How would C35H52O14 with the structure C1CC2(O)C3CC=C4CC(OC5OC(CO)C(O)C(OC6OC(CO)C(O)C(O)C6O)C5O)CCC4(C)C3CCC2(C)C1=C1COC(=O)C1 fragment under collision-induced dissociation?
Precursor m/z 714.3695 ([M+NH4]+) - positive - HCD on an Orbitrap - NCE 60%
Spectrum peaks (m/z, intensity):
Big peaks (above 30% of base peak): 85.0281. Mid-size peaks (5-30%): 69.0332; 97.0281; 133.1006.
